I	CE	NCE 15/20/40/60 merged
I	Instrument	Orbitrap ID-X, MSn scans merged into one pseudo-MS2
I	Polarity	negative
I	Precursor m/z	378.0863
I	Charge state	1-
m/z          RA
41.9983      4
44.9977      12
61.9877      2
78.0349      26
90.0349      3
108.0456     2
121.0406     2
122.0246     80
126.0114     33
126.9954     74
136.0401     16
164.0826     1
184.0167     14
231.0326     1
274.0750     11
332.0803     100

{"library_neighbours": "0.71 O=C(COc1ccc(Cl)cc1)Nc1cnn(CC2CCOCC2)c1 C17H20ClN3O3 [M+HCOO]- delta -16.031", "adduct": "[M+HCOO]-", "neutral_mass": "333.0880", "formula": "C16H16ClN3O3", "precursor_ion": "C17H17ClN3O5-", "neutral_losses": "CH2O2 (formic acid from the adduct) to 332.0803", "rdbe": "10", "smiles": "O=C(COc1ccccc1Cl)NCCNC(=O)c1cccnc1"}
